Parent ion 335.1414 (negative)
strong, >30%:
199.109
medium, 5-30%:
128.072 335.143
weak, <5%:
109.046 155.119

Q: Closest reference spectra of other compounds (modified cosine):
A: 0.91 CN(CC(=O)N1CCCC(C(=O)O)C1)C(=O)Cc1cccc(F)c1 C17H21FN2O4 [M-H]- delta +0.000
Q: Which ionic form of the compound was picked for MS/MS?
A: [M-H]-
Q: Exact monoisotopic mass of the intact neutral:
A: 336.1485
Q: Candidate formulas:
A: C17H21FN2O4 (+0.4 ppm), C14H22F2N2O5 (-3.0 ppm), C11H25N6O2PS (-3.1 ppm), C18H17FN6 (-3.6 ppm), C15H26F2N2S2 (-5.6 ppm); 51 CHNOPSFCl formulas within 10 ppm
Q: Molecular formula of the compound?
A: C17H21FN2O4
Q: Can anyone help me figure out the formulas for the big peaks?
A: 199.109 C9H15N2O3-, 155.119 C8H15N2O-, 128.072 C6H10NO2-
Q: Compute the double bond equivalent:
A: 8
Q: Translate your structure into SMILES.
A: CN(CC(=O)N1CCCC(C(=O)O)C1)C(=O)Cc1ccccc1F
Q: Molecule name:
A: 1-{2-[2-(2-fluorophenyl)-N-methylacetamido]acetyl}piperidine-3-carboxylic acid
Q: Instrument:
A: Bruker timsTOF Pro 2
Q: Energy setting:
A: 20 eV
Q: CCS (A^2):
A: 179.5
